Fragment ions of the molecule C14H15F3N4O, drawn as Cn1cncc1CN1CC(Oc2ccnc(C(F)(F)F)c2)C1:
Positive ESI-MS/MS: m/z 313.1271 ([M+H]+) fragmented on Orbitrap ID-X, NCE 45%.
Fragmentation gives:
mz = np.array([148.0865,192.0588,122.0707,127.0349,149.0821])
i = np.array([999,515,117,45,41])
ann = ["C8H10N3+","","C6H8N3+","",""]
